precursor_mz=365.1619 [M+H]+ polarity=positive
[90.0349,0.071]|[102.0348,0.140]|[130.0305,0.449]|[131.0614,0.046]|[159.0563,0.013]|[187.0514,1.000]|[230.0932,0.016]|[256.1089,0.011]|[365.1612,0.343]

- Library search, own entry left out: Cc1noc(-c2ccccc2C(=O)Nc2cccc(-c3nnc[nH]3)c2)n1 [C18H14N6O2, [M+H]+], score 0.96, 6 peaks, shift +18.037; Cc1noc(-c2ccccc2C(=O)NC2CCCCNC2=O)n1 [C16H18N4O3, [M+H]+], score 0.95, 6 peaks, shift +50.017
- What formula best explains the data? C20H20N4O3
- Write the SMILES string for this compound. Cc1noc(-c2ccccc2C(=O)N2CCN(c3ccccc3O)CC2)n1
- MS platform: Bruker timsTOF Pro 2
- Energy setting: stepped 20/40/60 eV
- CCS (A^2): 184.2
